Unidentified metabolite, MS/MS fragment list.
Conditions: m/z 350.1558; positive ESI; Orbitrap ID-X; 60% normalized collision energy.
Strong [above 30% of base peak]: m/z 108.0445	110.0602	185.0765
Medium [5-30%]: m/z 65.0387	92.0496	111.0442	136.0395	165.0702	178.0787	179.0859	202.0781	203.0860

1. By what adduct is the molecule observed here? [M+H]+
2. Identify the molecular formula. C22H20FNO2
3. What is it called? CMPD1
4. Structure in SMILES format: O=C(CCCc1ccc(-c2ccccc2F)cc1)Nc1ccc(O)cc1
